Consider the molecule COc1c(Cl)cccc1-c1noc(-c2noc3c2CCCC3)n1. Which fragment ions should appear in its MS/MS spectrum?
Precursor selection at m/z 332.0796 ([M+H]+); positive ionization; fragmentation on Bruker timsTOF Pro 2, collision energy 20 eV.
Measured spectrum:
strong (>30%): 150.056
medium (5-30%): 122.061 209.012 286.074 288.082 304.085 332.080
weak (<5%): 183.032 268.108 289.069
